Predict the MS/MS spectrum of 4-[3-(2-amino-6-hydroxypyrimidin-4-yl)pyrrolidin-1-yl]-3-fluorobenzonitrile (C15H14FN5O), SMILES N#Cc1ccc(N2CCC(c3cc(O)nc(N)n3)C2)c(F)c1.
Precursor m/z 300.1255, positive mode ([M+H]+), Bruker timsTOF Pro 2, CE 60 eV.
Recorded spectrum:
ions:
  80.050: 201
  82.065: 627
  96.045: 181
  102.034: 650  # C7H4N+
  109.076: 201  # C6H9N2+
  110.061: 999
  147.036: 317  # C8H4FN2+
  149.052: 623  # C8H6FN2+
  152.083: 305  # C7H10N3O+
  210.060: 304
  211.067: 467
  239.062: 230  # C14H8FN2O+
CCS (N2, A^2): 169.8
